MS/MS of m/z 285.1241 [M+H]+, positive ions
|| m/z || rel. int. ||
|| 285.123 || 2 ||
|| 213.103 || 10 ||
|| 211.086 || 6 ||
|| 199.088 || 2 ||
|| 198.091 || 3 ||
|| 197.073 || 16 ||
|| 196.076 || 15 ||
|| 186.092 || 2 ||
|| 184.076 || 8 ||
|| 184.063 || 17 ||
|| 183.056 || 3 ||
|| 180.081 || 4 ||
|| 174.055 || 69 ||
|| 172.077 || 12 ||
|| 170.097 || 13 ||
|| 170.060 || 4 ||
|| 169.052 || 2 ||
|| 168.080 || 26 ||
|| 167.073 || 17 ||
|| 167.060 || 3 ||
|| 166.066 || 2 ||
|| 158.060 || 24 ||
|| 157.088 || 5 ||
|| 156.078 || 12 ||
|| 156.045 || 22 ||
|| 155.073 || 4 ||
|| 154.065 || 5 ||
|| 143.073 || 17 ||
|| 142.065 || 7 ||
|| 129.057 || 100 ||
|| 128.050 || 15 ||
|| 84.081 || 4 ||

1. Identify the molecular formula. C16H16N2O3
2. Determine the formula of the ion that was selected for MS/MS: C16H17N2O3+
3. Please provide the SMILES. CC(C(=O)O)N(C(=O)c1cccc2ccncc12)C1CC1
4. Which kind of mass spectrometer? Bruker timsTOF Pro 2
5. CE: 40 eV
6. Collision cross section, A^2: 163.1
